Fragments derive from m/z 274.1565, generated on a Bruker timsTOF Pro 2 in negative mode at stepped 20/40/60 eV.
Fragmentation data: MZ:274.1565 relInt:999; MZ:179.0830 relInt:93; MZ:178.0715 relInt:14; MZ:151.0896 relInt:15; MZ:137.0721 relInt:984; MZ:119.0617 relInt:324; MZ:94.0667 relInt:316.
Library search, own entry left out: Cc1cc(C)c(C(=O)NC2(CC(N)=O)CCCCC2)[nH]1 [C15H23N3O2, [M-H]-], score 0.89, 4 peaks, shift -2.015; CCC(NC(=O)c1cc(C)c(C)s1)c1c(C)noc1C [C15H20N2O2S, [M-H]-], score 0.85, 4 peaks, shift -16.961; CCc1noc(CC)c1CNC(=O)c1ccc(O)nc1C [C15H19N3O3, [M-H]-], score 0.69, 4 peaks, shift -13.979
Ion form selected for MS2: [M-H]-
Formula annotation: C15H21N3O2
Which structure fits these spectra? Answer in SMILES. Cc1cc(C)c(C(=O)N2CC(=O)NC3CCCCC32)[nH]1
Title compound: 4-(3,5-dimethyl-1H-pyrrole-2-carbonyl)-decahydroquinoxalin-2-one
